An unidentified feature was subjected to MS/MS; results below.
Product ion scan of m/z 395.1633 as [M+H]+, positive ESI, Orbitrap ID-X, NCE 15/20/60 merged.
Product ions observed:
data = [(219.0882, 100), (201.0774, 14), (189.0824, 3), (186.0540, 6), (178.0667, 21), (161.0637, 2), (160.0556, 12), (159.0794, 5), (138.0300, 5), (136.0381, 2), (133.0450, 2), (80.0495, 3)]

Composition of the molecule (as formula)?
C20H19FN6O2
Anyone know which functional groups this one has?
amide, secondary amine, aniline nitrogen, benzene ring, pyridine, piperidine, pyrrolidine
Output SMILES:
O=C(NO)c1cnc(N2CC3C(C2)C3NCc2ccc3cc(F)ccc3n2)nc1
What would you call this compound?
Nanatinostat
